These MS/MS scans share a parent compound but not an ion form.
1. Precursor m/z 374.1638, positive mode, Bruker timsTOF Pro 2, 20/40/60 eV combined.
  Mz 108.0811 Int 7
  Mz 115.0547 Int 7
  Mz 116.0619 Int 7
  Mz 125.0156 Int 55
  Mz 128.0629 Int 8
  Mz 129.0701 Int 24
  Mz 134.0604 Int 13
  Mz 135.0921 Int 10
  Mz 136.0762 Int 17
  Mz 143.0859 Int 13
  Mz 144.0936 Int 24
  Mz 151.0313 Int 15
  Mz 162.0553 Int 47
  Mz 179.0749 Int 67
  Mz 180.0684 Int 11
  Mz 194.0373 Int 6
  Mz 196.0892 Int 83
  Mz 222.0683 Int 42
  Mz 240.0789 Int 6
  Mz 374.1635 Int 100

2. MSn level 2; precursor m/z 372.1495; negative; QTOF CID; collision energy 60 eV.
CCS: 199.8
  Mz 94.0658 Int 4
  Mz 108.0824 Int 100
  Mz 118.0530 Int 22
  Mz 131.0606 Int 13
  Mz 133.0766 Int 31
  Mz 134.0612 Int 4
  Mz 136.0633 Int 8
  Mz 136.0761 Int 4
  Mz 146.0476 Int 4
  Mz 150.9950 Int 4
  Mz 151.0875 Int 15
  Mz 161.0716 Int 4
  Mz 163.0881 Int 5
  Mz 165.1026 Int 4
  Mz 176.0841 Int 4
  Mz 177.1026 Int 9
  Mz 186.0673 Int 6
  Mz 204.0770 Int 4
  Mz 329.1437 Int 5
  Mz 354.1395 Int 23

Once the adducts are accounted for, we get 373.1565 from 374.1638 as [M+H]+, 373.1568 from 372.1495 as [M-H]-.
Which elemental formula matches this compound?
C20H24ClN3O2
Propose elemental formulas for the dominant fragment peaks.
from the [M-H]- precursor, 354.1395 C20H21ClN3O-; 151.0875 C8H11N2O-; 133.0766 C8H9N2-; 118.0530 C7H6N2-; 108.0824 C7H10N-
Proposed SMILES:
CCc1c(C(=O)N2CCC(c3ccc(Cl)cc3)CC2)[nH]c(C)c1C(N)=O
Compound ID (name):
5-[4-(4-chlorophenyl)piperidine-1-carbonyl]-4-ethyl-2-methyl-1H-pyrrole-3-carboxamide
